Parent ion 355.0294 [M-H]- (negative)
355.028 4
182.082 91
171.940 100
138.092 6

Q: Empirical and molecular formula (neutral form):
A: C14H17BrN2O4
Q: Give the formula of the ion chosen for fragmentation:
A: C14H16BrN2O4-
Q: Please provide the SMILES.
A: c1cc(=O)n(CCC(=O)N2CCCC(C(=O)O)C2)cc1Br
Q: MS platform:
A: Bruker timsTOF Pro 2
Q: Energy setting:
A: 20 eV
Q: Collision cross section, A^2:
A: 182.2
